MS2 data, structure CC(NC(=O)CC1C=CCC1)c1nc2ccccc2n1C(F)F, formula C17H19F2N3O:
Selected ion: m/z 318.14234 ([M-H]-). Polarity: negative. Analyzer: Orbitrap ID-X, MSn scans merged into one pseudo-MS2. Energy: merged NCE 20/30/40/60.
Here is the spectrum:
# minor (<5%)
41.01436 / 67.02960 / 141.04585 / 144.06932 / 201.11429
# intermediate (5-30%)
41.99833 / 58.02963 / 124.07667 / 143.06140
# dominant (>30%)
117.04589 / 160.08793 / 268.14524
